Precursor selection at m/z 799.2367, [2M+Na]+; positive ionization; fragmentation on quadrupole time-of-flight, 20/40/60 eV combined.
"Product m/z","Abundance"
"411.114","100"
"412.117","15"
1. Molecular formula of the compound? C20H18F2N2O4
